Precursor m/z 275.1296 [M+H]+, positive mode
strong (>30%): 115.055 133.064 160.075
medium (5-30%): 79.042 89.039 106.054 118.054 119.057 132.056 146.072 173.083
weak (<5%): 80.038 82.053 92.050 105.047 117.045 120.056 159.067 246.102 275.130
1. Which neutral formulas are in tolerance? C17H14N4 (+1.7 ppm), C14H15FN4O (-2.4 ppm), C9H18N6O2S (+4.1 ppm), C13H20ClFN2O (-9.1 ppm); 20 CHNOPSFCl formulas within 10 ppm
2. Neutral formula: C17H14N4
3. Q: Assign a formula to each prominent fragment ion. 160.075 C8H8N4+; 146.072 C8H8N3+; 115.055 C9H7+
4. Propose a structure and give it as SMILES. C(#Cc1ccccc1)CNc1ccc(-n2cncn2)cc1
5. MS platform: Bruker timsTOF Pro 2
6. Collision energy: 40 eV
7. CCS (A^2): 180.7
